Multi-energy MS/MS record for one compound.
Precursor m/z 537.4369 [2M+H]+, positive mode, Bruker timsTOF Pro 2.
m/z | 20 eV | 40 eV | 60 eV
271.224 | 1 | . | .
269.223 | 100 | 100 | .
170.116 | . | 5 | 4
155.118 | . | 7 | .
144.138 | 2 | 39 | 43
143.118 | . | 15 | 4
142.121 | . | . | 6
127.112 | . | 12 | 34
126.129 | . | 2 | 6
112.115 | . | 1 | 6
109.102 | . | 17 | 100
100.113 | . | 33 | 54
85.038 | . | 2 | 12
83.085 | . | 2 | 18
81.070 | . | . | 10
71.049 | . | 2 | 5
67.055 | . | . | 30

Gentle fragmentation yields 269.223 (C15H29N2O2+) as the main ion, while stronger fragmentation makes 109.102 (C8H13+) the main ion.
FRAGMENTS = 269.223 C15H29N2O2+, 144.138 C8H18NO+, 143.118 C7H15N2O+, 127.112 C8H15O+, 109.102 C8H13+, 100.113 C6H14N+, 83.085 C6H11+, 81.070 C6H9+
FORMULA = C15H28N2O2
SMILES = C(=O)(NCC1CCOC1C(C)C)NCC1(CC)CC1
NAME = 3-[(1-ethylcyclopropyl)methyl]-1-{[(2R,3R)-2-(propan-2-yl)oxolan-3-yl]methyl}urea
